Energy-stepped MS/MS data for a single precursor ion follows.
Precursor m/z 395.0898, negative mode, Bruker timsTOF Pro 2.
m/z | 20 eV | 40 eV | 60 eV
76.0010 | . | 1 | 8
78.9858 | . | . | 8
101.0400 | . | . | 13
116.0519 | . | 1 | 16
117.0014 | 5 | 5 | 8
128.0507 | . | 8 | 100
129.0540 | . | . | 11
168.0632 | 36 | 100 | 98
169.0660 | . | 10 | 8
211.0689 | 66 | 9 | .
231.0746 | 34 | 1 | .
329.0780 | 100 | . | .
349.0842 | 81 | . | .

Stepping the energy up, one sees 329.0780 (C14H15F2N2O3S-) lose its lead to 128.0507 (C9H6N-).
adduct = [M+HCOO]-
fragments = 349.0842 C14H16F3N2O3S-; 329.0780 C14H15F2N2O3S-; 231.0746 C10H10F3N2O-; 211.0689 C10H9F2N2O-; 168.0632 C9H8F2N-; 128.0507 C9H6N-; 101.0400 C8H5-
formula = C14H17F3N2O3S
smiles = O=C(NC1CCS(=O)(=O)C1)NC(Cc1ccccc1)C(F)(F)F
